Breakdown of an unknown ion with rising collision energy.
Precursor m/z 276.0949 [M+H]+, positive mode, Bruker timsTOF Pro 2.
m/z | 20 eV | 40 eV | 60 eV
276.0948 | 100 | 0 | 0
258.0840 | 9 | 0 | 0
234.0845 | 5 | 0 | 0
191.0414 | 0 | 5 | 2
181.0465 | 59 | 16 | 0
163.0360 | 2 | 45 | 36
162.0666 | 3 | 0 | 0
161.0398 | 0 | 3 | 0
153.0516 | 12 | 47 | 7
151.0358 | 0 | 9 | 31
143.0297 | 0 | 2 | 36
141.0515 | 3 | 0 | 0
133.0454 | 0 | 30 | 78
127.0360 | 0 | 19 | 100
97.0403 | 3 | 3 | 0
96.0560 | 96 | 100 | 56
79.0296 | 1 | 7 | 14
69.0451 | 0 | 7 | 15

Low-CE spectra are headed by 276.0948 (C14H12F2N3O+); high-CE spectra are headed by 127.0360 (C7H5F2+).
formula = C14H11F2N3O
smiles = O=C(Nc1cnccn1)C1CC1c1ccc(F)cc1F
